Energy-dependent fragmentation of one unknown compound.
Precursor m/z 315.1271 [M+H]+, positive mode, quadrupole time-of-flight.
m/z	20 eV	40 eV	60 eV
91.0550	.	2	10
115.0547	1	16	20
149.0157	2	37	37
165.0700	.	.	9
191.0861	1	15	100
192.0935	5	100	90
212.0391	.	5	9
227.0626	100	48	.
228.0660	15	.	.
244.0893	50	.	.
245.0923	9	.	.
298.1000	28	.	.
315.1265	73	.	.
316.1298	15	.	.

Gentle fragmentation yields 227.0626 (C15H12Cl+) as the main ion, while stronger fragmentation makes 191.0861 (C15H11+) the main ion.
fragments: 298.1000 C18H17ClNO+, 244.0893 C15H15ClN+, 227.0626 C15H12Cl+, 192.0935 C15H12+, 191.0861 C15H11+, 149.0157 C9H6Cl+, 115.0547 C9H7+, 91.0550 C7H7+
formula: C18H19ClN2O
smiles: NCCC(=O)N1Cc2cc(Cl)ccc2CC1c1ccccc1
